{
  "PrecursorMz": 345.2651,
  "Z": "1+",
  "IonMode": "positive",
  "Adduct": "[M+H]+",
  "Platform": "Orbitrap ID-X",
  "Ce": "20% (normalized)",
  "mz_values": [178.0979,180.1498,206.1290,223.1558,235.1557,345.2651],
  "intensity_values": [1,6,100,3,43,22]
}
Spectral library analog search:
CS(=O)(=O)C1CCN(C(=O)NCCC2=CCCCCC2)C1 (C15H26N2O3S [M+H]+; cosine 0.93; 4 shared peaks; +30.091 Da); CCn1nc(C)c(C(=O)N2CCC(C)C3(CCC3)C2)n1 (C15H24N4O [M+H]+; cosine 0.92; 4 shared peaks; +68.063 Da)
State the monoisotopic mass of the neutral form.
344.2576
Provide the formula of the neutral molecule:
C20H32N4O
Ion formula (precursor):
C20H33N4O+
Assigned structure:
CCn1cc(C2CCN(C(=O)NCCC3=CCCCCC3)CC2)cn1
